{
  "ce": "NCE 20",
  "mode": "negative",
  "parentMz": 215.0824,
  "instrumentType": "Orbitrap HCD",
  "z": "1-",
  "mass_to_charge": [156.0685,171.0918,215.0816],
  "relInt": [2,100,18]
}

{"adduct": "[M-H]-", "candidate_formulas": "C12H12N2O2 (-0.9 ppm), C9H16ClF3 (+1.9 ppm), C7H13ClN6 (+3.0 ppm)", "formula": "C12H12N2O2", "fragments": "171.0918 C11H11N2-", "smiles": "c1(-c2ccccc2)nc(C(=O)O)c(CC)[nH]1", "name": "5-ethyl-2-phenyl-1H-imidazole-4-carboxylic acid"}
